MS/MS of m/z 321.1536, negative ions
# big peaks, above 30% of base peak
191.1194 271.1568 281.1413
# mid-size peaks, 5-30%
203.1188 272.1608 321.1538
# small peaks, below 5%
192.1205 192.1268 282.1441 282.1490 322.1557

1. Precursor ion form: [M-H]-
2. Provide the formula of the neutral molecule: C16H20F2N4O
3. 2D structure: CC(C)(C)NC(=O)c1ccc(NCc2nccn2C(F)F)cc1
4. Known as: N-tert-butyl-4-({[1-(difluoromethyl)-1H-imidazol-2-yl]methyl}amino)benzamide
5. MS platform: Bruker timsTOF Pro 2
6. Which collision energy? 20 eV
7. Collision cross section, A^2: 182.7
